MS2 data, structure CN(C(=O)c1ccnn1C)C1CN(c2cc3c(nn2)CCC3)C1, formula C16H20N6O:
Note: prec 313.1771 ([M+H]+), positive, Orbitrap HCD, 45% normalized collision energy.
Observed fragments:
95.060 4
109.040 12
122.071 5
146.071 4
148.087 6
174.103 100
178.098 4
313.177 8
